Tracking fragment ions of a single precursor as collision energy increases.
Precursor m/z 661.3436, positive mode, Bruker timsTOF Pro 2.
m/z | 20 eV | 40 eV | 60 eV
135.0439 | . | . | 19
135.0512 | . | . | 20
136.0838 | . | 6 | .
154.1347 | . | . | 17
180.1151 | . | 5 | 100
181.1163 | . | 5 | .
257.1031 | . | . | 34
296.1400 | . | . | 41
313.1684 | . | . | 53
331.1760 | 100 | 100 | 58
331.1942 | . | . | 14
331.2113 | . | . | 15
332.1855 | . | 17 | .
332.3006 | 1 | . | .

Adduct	[2M+H]+
Fragments	331.1760 C17H23N4O3+; 296.1400 C17H18N3O2+; 257.1031 C13H13N4O2+; 154.1347 C8H16N3+; 135.0439 C8H7O2+
Formula	C17H22N4O3
Smiles	Cc1c(NC(=O)NCc2cccc(C(=O)O)c2)cnn1CC(C)C
Name	3-[({[5-methyl-1-(2-methylpropyl)-1H-pyrazol-4-yl]carbamoyl}amino)methyl]benzoic acid
